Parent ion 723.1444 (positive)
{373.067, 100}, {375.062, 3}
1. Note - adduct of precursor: [2M+Na]+
2. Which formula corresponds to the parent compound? C13H19FN2O4S2
3. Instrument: Bruker timsTOF Pro 2
4. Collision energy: 40 eV
5. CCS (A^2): 243.1
